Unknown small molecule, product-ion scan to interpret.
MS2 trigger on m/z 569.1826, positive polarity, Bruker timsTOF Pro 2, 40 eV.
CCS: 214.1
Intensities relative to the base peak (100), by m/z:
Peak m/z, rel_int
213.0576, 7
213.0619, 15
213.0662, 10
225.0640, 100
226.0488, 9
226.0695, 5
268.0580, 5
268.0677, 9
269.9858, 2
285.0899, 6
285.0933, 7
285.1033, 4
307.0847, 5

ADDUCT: [2M+H]+
NEUTRAL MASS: 284.0885
PRECURSOR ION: C24H23F6N8O2+
FORMULA: C12H11F3N4O
RDBE: 8
GROUPS: urea; benzene ring; pyrazole; trifluoromethyl
SMILES: O=C(N)NCc1ccc(-n2ccc(C(F)(F)F)n2)cc1
NAME: ({4-[3-(trifluoromethyl)-1H-pyrazol-1-yl]phenyl}methyl)urea
